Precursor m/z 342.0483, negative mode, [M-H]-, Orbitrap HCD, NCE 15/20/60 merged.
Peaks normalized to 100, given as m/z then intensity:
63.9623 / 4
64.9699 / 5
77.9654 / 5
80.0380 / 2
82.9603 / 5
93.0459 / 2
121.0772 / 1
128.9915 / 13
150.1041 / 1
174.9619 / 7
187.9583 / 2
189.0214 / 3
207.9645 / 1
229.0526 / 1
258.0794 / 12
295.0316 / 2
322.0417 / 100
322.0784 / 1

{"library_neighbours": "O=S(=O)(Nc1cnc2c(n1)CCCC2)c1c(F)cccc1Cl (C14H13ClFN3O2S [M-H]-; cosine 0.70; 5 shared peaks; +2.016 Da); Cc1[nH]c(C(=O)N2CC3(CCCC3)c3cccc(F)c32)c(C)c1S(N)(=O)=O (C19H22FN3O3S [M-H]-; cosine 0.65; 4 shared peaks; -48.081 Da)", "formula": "C14H15ClFN3O2S", "fragments": "322.0417 C14H13ClN3O2S-, 174.9619 C6H4ClO2S-, 128.9915 C6H3ClF-, 77.9654 NO2S-, 64.9699 HO2S-", "neutral_losses": "FH (hydrogen fluoride) to 322.0417", "groups": "sulfonamide; benzene ring; piperidine; imidazole; aryl fluoride; aryl chloride", "smiles": "C1(c2ncc[nH]2)CCCN(S(=O)(=O)c2cc(Cl)ccc2F)C1"}
